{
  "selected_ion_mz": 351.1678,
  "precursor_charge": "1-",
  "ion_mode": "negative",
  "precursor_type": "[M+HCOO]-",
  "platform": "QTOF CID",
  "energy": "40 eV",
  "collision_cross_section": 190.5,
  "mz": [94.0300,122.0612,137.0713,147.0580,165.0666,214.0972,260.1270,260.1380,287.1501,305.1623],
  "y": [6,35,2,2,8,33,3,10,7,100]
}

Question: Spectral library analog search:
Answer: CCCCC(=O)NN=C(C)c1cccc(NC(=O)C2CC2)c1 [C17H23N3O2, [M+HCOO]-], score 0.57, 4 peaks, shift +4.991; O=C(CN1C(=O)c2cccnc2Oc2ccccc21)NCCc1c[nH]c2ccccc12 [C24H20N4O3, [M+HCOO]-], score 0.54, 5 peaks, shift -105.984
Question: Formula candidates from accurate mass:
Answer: C15H22N4O3 (+1.3 ppm), C10H23ClN8O (+4.1 ppm), C9H23N8O2P (+4.7 ppm), C12H26N4O3S (-9.7 ppm); 15 CHNOPSFCl formulas within 10 ppm
Question: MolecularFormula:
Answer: C15H22N4O3
Question: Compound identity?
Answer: N-[1-(carbamoylmethyl)piperidin-4-yl]-6-ethoxypyridine-3-carboxamide
Question: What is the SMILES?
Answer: CCOc1ccc(C(=O)NC2CCN(CC(N)=O)CC2)cn1
